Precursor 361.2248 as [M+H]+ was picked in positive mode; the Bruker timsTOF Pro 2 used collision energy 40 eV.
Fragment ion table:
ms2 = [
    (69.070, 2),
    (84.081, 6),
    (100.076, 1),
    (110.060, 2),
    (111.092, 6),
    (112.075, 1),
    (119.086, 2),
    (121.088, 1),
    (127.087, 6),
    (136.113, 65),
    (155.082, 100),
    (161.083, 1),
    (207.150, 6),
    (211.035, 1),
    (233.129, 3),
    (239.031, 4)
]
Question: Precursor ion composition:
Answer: C19H29N4O3+
Question: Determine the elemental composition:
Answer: C19H28N4O3
Question: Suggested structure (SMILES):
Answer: Cc1cc(C)c(NC(=O)CN(C)C(=O)NC2CCCCNC2=O)c(C)c1
Question: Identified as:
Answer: 2-{methyl[(2-oxoazepan-3-yl)carbamoyl]amino}-N-(2,4,6-trimethylphenyl)acetamide
